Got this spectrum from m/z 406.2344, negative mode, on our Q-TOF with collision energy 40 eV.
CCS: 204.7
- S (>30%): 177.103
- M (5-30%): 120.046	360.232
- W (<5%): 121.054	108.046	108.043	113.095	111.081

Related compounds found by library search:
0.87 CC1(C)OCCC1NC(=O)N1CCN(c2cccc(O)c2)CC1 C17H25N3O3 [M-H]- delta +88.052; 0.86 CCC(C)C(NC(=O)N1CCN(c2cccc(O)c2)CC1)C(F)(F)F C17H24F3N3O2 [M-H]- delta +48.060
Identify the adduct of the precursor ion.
[M+HCOO]-
Calculate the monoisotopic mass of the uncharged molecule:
361.2365
Formula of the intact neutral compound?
C20H31N3O3
Formula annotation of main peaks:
360.232 C20H30N3O3-; 177.103 C10H13N2O-; 120.046 C7H6NO-
What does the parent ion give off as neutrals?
CH2O2 (formic acid from the adduct) to 360.232
Which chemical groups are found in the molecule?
phenol, aniline nitrogen, urea, benzene ring, piperazine
What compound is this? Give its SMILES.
CC1CCCCC1OCCNC(=O)N1CCN(c2cccc(O)c2)CC1
